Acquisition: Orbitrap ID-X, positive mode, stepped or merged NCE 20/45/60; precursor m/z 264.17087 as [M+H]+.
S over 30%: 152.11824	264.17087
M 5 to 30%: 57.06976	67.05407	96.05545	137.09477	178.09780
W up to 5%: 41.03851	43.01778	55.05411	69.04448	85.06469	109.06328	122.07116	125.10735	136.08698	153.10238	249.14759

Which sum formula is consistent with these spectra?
C14H21N3O2
In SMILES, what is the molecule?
CC(C)(C)c1ncc(NC(=O)C2CCOCC2)cn1
